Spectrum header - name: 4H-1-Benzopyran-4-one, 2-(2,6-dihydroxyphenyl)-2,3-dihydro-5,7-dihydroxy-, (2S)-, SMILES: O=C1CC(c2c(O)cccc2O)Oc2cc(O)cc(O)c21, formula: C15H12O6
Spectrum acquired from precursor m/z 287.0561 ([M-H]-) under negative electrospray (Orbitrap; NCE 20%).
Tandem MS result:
125.0243 (100, C6H5O3-), 161.0244 (22, C9H5O3-), 287.0546 (14, C15H11O6-)
